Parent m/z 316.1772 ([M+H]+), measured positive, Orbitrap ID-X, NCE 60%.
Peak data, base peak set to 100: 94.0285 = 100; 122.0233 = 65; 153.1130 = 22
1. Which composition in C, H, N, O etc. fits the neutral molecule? C16H21N5O2
2. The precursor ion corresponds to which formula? C16H22N5O2+
3. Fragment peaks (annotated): 153.1130 C7H13N4+, 122.0233 C6H4NO2+, 94.0285 C5H4NO+
4. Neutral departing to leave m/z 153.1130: C9H9NO2
5. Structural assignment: CC(C)n1cnnc1C1CCN(C(=O)c2cncc(O)c2)CC1
